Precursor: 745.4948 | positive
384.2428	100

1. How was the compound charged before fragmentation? [2M+Na]+
2. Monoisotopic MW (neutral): 361.2529
3. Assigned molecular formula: C21H32FN3O
4. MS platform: Bruker timsTOF Pro 2
5. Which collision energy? 20/40/60 eV combined
6. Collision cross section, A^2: 287.6
